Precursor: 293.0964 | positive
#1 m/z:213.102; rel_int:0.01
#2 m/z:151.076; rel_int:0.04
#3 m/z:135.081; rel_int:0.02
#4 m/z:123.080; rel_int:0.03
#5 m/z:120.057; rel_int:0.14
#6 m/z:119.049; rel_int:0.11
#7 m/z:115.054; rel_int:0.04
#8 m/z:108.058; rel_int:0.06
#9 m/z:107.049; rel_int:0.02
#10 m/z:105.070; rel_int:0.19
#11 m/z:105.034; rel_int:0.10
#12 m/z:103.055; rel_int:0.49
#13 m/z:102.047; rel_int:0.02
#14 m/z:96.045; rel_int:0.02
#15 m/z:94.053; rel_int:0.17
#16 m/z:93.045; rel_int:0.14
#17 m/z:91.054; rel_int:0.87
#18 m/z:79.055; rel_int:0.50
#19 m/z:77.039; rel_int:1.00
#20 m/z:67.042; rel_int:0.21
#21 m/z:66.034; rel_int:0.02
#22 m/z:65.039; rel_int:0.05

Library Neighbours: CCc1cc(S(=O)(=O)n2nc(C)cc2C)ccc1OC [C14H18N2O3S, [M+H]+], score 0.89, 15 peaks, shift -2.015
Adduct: [M+H]+
Neutral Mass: 292.0882
Candidate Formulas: C14H16N2O3S (+3.3 ppm), C11H20N2O3S2 (-8.3 ppm), C15H17O4P (+9.2 ppm), C6H15ClF2N6O3 (+9.9 ppm); 49 CHNOPSFCl formulas within 10 ppm
Formula: C14H16N2O3S
Precursor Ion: C14H17N2O3S+
Groups: methoxy, sulfonamide, benzene ring, pyridine
Smiles: c1(S(=O)(=O)Nc2ccncc2)ccc(OC)c(CC)c1
Instrument: Bruker timsTOF Pro 2
Collision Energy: 60 eV
Ccs: 173.0
